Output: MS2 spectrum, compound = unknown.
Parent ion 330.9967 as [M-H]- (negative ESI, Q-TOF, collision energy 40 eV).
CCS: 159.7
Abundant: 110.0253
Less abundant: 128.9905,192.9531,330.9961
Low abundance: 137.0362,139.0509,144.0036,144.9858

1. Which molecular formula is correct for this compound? C12H10ClFN2O4S
2. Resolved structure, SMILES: O=S(=O)(c1cc(F)cc(Cl)c1)N1CC2C(=O)NC(=O)C2C1
